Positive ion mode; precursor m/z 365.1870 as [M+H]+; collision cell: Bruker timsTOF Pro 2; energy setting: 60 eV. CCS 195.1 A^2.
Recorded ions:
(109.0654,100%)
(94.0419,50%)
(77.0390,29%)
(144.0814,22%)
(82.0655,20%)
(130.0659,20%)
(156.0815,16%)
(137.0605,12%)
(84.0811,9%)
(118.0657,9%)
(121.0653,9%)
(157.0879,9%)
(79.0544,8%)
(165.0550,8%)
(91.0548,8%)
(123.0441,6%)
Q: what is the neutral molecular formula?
C22H24N2O3
Please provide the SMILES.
COc1cccc(C(C(=O)O)N2CCC(c3c[nH]c4ccccc34)CC2)c1
Best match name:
2-[4-(1H-indol-3-yl)piperidin-1-yl]-2-(3-methoxyphenyl)acetic acid
